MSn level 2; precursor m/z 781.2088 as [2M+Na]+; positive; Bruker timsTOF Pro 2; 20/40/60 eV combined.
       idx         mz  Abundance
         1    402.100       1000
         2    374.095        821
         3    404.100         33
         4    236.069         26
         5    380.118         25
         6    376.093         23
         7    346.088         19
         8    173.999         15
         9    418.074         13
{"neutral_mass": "379.1103", "formula": "C19H17N5O2S", "groups": "amide, benzene ring, furan, thiophene", "smiles": "c1ccccc1CN(Cc1ccco1)C(=O)Cn1nnc(-c2cccs2)n1"}
